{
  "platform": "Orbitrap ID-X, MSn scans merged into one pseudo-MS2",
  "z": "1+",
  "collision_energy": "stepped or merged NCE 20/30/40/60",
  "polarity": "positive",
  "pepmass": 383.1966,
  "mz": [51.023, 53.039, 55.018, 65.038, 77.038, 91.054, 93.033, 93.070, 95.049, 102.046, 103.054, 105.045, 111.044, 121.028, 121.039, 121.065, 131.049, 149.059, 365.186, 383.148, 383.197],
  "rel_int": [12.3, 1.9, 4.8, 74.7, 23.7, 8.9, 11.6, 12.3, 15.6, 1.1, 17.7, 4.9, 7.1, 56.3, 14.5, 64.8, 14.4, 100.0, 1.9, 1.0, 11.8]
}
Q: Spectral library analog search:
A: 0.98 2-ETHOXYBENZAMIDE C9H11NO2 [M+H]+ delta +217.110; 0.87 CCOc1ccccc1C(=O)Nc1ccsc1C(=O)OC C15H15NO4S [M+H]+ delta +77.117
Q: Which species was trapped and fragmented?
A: [M+H]+
Q: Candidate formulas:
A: C22H26N2O4 (+0.2 ppm), C16H32Cl2N4O2 (-2.4 ppm), C17H35ClN2OS2 (+3.6 ppm), C23H27FN2S (+3.7 ppm), C15H23FN8O3 (+4.2 ppm); 35 CHNOPSFCl formulas within 5 ppm
Q: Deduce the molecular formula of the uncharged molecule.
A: C22H26N2O4
Q: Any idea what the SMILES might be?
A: CCOc1ccc(N2CC(CNC(=O)c3ccccc3OCC)CC2=O)cc1
